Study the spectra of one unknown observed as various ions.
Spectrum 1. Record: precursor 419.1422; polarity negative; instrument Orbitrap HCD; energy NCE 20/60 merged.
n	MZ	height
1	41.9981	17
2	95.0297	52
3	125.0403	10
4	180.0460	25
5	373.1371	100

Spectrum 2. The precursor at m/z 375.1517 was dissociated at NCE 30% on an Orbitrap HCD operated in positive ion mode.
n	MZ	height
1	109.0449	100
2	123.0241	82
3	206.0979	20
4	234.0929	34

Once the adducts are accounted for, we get 374.1440 from 419.1422 as [M+HCOO]-, 374.1444 from 375.1517 as [M+H]+.
Formula	C20H20F2N2O3
Fragments	from the [M+H]+ precursor, 234.0929 C13H13FNO2+; 206.0979 C12H13FNO+; 123.0241 C7H4FO+; 109.0449 C7H6F+
Smiles	c1(F)ccc(C(=O)N2CCCC(C(=O)NOCc3ccc(F)cc3)C2)cc1
